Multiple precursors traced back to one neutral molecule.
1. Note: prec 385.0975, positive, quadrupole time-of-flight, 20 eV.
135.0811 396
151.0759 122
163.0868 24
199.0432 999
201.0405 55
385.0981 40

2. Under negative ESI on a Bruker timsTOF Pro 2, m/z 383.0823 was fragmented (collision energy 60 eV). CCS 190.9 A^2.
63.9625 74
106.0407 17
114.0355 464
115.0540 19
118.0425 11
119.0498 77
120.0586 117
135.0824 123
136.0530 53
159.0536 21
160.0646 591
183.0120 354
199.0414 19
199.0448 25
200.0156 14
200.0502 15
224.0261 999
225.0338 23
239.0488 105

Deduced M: 384.0902 from 385.0975 as [M+H]+; 384.0896 from 383.0823 as [M-H]-.
FORMULA	C18H16N4O4S
FRAGMENTS	from the [M+H]+ precursor, 199.0432 C9H11O3S+, 135.0811 C9H11O+
SMILES	COc1cc(C)c(S(=O)(=O)Nc2nnc(-c3cccc(C#N)c3)o2)cc1C
